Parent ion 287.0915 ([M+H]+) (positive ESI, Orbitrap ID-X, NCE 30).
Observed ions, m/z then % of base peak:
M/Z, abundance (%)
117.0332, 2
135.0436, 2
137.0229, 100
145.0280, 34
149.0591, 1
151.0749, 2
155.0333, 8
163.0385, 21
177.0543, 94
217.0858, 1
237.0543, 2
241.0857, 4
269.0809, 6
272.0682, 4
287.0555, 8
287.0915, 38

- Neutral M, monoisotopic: 286.0841
- formula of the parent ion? C16H15O5+
- Assign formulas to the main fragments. 269.0809 C16H13O4+; 177.0543 C10H9O3+; 163.0385 C9H7O3+; 145.0280 C9H5O2+; 137.0229 C7H5O3+
- Can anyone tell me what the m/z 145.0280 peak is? C9H5O2+
- Neutral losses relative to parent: H2O (water) to 269.0809
- Characteristic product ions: 177.0543 = feruloyl acylium; 163.0385 = caffeoyl acylium
- Molecular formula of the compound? C16H14O5
- Total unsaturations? 10
- Class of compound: Phenylpropanoids and polyketides > Linear 1,3-diarylpropanoids
- Can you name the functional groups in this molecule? ketone, phenol, methoxy, benzene ring
- Structure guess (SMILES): COc1cc(C=CC(=O)c2ccc(O)cc2O)ccc1O
- Compound: Homobutein
